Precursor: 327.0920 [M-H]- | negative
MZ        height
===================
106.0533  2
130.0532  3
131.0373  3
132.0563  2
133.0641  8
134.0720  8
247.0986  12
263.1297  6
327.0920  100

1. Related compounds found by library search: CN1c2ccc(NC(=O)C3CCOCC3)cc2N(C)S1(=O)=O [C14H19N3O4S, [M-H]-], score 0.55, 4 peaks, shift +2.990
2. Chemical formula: C16H16N4O2S
3. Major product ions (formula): 134.0720 C7H8N3-, 133.0641 C7H7N3-
4. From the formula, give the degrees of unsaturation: 11
5. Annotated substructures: sulfonamide; benzene ring; indole; pyrimidine
6. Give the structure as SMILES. Cn1ccc2cccc(S(=O)(=O)Nc3cnc(C4CC4)nc3)c21
7. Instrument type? Orbitrap ID-X
8. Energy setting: merged NCE 20/45/60
